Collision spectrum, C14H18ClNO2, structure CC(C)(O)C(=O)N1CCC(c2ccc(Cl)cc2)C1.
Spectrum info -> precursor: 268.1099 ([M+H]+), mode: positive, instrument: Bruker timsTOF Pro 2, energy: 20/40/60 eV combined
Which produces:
strong (>30%): 222.1055 250.0999
medium (5-30%): 115.0548 125.0161 128.0628 129.0707 130.0782 165.0477 180.0582 268.1104
weak (<5%): 127.0550
